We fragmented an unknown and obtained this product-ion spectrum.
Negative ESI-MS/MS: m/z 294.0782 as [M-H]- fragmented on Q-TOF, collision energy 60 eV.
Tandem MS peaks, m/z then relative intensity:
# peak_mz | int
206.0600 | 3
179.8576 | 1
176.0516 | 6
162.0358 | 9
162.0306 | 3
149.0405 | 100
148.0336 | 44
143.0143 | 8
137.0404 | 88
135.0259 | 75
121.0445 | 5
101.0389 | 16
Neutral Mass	295.0856
Precursor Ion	C14H13FNO5-
Fragments	149.0405 C9H6FO-; 148.0336 C9H5FO-; 137.0404 C8H6FO-; 135.0259 C8H4FO-; 101.0389 C8H5-
Formula	C14H14FNO5
Rdbe	8
Groups	carboxylic acid; amide; benzene ring; morpholine; aryl fluoride
Smiles	c1c(F)ccc2c1CC(C(=O)N1CCOC(C(=O)O)C1)O2
